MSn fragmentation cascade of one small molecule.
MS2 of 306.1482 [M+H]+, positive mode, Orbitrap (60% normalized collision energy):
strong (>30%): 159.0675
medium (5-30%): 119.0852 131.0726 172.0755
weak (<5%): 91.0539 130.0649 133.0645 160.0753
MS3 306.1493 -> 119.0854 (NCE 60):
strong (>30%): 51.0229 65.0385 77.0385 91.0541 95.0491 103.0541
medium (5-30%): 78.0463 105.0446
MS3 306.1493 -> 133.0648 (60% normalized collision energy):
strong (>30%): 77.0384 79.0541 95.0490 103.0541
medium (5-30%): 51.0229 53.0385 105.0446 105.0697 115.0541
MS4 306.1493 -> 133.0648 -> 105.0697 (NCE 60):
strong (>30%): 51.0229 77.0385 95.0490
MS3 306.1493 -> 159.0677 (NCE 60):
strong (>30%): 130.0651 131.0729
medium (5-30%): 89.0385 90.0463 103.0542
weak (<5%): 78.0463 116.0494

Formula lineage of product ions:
C20H20NO2+ -(C11H9NO2)-> C9H11+
C20H20NO2+ -(C11H11NO)-> C9H9O+ -(CO)-> C8H9+
C20H20NO2+ -(C10H11O)-> C10H9NO+
What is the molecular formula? C20H19NO2
What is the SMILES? Cc1ccc2cccc(OCC(=O)c3ccc(C)c(C)c3)c2n1
